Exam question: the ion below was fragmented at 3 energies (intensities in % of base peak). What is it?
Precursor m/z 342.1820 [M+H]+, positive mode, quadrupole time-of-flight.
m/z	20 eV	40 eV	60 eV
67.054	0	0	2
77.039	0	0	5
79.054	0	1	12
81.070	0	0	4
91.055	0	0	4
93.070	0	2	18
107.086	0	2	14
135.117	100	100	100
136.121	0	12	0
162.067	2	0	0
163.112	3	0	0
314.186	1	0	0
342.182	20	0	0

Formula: C19H23N3O3
Smiles: O=C(OCCn1nc2ccccn2c1=O)C12CC3CC(CC(C3)C1)C2
